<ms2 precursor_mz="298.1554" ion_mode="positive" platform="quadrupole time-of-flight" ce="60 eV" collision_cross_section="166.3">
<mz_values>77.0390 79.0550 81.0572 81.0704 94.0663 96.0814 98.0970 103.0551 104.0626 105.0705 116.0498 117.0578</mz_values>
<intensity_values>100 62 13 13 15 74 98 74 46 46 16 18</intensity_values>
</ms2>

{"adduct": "[M+H-CH3OH]+", "formula": "C18H23N3O3", "fragments": "98.0970 C6H12N+, 96.0814 C6H10N+, 77.0390 C6H5+", "groups": "amide, methoxy, benzene ring", "smiles": "COCc1cccc(CC(=O)N2CCCCCC2c2ncon2)c1"}
